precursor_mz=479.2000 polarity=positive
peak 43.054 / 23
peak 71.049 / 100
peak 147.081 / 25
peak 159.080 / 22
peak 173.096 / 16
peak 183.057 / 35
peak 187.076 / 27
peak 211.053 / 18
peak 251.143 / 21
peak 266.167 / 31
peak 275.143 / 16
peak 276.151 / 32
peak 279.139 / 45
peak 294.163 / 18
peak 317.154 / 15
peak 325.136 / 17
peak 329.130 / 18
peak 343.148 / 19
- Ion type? [M+H]+
- Formulas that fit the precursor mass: C26H32ClFO5 (+1.0 ppm), C20H30N8O2S2 (-1.2 ppm), C23H33ClF2O6 (-1.4 ppm), C14H26F4N8O6 (+3.3 ppm), C17H31ClF4N6OS (+4.7 ppm); 135 CHNOPSFCl formulas within 5 ppm
- What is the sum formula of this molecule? C26H32ClFO5
- Substance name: clobetasone butyrate
- SMILES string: CCCC(=O)OC1(C(=O)CCl)C(C)CC2C3CCC4=CC(=O)C=CC4(C)C3(F)C(=O)CC21C
- MS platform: Orbitrap ID-X
- CE: 30% (normalized)
